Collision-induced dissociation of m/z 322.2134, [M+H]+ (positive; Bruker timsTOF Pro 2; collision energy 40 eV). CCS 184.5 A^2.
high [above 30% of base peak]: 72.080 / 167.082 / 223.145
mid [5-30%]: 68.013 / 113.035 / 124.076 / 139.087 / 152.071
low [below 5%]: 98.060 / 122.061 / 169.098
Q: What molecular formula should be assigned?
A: C17H27N3O3
Q: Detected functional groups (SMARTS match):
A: amide; pyrrolidine
Q: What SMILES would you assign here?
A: CCC(C)c1cc(C(=O)NC(C(=O)N2CCCC2)C(C)C)on1
